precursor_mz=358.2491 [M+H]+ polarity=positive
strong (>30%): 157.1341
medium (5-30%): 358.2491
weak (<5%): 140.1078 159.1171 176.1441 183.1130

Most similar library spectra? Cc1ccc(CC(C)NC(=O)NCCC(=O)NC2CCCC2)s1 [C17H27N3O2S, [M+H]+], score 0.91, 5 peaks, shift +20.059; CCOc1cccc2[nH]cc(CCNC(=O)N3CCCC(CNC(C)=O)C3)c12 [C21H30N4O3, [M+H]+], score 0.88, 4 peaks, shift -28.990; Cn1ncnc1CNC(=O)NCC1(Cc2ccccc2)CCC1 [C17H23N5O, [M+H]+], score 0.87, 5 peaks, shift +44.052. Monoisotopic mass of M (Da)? 357.2416. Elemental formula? C21H31N3O2. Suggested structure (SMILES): CCCN1CC(CNC(=O)NCC2CCc3ccccc3CC2)CC1=O. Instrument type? Bruker timsTOF Pro 2. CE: 20 eV. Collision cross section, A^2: 182.4.
